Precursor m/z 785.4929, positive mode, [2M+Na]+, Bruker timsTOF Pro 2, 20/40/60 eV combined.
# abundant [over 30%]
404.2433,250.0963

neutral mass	381.2529
formula	C22H31N5O
fragments	250.0963 C13H13N3NaO+
groups	tertiary amine, urea, benzene ring, pyrrolidine, imidazole
smiles	O=C(NCc1nccn1CCc1ccccc1)N1CCC(CN2CCCC2)C1
name	N-{[1-(2-phenylethyl)-1H-imidazol-2-yl]methyl}-3-[(pyrrolidin-1-yl)methyl]pyrrolidine-1-carboxamide
